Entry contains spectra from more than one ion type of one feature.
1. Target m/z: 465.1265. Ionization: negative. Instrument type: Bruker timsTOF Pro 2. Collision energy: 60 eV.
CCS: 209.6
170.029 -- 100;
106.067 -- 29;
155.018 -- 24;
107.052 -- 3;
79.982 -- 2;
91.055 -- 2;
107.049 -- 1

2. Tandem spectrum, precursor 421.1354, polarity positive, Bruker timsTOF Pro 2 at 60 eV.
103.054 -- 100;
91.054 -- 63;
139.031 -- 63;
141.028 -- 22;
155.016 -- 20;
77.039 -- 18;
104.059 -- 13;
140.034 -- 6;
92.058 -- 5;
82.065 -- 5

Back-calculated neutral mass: 420.1283 from 465.1265 as [M+HCOO]-; 420.1281 from 421.1354 as [M+H]+.
Q: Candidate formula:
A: C21H25ClN2O3S
Q: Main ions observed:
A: from the [M+HCOO]- precursor, 170.029 C7H8NO2S-, 155.018 C7H7O2S-, 106.067 C7H8N-
Q: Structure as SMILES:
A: C1CN(S(=O)(=O)c2ccc(C)cc2)CCC1C(=O)NC(C)c1ccc(Cl)cc1
Q: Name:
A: N-[1-(4-chlorophenyl)ethyl]-1-(4-methylbenzenesulfonyl)piperidine-4-carboxamide
